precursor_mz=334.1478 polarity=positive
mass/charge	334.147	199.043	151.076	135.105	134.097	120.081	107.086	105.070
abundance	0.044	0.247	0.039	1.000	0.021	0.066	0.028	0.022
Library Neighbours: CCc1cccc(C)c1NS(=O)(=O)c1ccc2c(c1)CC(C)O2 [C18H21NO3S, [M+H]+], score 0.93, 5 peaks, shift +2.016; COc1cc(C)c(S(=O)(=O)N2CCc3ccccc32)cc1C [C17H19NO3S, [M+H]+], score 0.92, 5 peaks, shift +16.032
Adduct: [M+H]+
Formula: C18H23NO3S
Fragments: 199.043 C9H11O3S+, 135.105 C9H13N+, 120.081 C8H10N+
Groups: methoxy; aniline nitrogen; sulfonamide; benzene ring
Smiles: CCc1cccc(C)c1NS(=O)(=O)c1cc(C)c(C)cc1OC
Instrument: Bruker timsTOF Pro 2
Collision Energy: 20 eV
Ccs: 179.9
